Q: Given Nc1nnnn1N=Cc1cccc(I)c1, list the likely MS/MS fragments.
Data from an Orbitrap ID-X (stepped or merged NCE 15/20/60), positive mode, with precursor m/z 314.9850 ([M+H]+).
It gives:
43.029,100
86.046,13 CH4N5+
89.038,18 C7H5+
90.046,42
91.041,14
104.049,27 C7H6N+
118.052,32
131.060,12
132.068,48
160.074,96
216.951,42
314.985,67 C8H8IN6+
